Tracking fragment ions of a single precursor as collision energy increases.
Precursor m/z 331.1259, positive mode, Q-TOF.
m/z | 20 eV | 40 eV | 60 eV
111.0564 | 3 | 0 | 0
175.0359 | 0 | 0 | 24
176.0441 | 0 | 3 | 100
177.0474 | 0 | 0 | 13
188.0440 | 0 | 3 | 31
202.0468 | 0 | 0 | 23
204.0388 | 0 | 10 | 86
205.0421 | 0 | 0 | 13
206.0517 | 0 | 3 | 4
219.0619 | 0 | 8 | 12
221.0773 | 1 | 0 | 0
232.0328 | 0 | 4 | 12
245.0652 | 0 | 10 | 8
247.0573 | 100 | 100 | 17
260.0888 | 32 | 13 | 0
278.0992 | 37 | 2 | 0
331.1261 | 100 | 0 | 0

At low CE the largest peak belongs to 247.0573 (C14H9F2O2+); by high CE, 176.0441 (C11H6F2+) is largest.
adduct	[M+H]+
formula	C18H16F2N2O2
smiles	COc1ccc(-c2ccc(C(=O)N(C)CCC#N)c(F)c2)c(F)c1
